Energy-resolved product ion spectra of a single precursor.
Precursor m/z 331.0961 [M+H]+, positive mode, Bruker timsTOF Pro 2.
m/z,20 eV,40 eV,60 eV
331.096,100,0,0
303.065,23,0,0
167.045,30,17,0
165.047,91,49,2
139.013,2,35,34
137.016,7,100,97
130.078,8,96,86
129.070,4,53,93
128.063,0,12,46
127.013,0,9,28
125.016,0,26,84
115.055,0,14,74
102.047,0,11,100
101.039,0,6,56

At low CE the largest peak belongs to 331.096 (C16H16ClN4O2+); by high CE, 102.047 (C8H6+) is largest.
- Assigned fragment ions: 303.065 C14H12ClN4O2+; 165.047 C10H10Cl+; 137.016 C8H6Cl+; 130.078 C10H10+; 129.070 C10H9+; 128.063 C10H8+; 125.016 C7H6Cl+; 115.055 C9H7+
- Candidate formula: C16H15ClN4O2
- Which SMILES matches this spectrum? Cc1nc(Cc2noc(C3(c4cccc(Cl)c4)CCC3)n2)no1
